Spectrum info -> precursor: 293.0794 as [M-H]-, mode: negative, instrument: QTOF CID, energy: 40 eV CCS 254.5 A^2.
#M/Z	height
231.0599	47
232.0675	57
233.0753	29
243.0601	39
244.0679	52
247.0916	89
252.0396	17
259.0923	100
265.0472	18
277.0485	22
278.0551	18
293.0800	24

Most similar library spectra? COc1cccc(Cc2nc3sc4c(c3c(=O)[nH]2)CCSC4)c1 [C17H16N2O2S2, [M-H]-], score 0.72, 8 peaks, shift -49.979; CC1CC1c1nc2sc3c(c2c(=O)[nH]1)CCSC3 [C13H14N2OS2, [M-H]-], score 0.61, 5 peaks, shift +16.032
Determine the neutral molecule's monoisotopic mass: 294.0861
Candidate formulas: C14H18N2OS2 (+2.1 ppm), C9H13F3N6S (-2.6 ppm), C11H16F6S (-3.4 ppm), C15H19O2PS (+8.0 ppm); 52 CHNOPSFCl formulas within 10 ppm
Q: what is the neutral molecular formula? C14H18N2OS2
What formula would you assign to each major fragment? 278.0551 C13H14N2OS2-, 277.0485 C13H13N2OS2-, 259.0923 C14H15N2OS-, 247.0916 C13H15N2OS-, 244.0679 C13H12N2OS-, 233.0753 C12H13N2OS-, 232.0675 C12H12N2OS-, 231.0599 C12H11N2OS-
Double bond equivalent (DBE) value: 7
Candidate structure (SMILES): CC(C)(C)c1cc2c(=O)[nH]c(C3CCCS3)nc2s1
